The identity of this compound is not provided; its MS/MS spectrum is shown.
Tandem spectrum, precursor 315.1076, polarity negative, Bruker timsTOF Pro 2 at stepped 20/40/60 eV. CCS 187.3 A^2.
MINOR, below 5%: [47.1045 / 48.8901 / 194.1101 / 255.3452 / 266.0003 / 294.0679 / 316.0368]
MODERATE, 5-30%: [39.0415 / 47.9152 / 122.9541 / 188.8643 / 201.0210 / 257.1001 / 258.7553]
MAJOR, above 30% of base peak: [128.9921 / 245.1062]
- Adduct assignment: [M-H]-
- Assign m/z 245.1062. C12H13N4O2-
- Which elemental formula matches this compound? C13H15F3N4O2
- Groups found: amide, alcohol, pyridine, pyrazole, trifluoromethyl
- SMILES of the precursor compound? Cc1nn(C)c2ncc(C(=O)NCC(C)(O)C(F)(F)F)cc12
- What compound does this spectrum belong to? 1,3-dimethyl-N-(3,3,3-trifluoro-2-hydroxy-2-methylpropyl)-1H-pyrazolo[3,4-b]pyridine-5-carboxamide
